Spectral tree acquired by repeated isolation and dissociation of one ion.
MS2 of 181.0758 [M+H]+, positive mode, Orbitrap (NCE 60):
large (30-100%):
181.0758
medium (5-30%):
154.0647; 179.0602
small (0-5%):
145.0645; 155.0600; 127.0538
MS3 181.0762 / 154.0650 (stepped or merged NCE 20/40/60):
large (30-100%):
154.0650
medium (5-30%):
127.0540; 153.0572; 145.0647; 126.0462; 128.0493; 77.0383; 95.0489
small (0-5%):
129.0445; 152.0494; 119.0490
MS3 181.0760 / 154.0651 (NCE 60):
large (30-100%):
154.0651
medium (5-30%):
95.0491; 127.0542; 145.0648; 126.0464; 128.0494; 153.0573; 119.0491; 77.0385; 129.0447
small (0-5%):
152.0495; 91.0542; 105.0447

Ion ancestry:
C12H9N2+, minus CHN gives C11H8N+
C12H9N2+, minus CHN gives C11H8N+
Formula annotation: C12H8N2. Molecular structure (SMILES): c1cnc2c(c1)ccc1cccnc12. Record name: 1,10-phenanthroline.
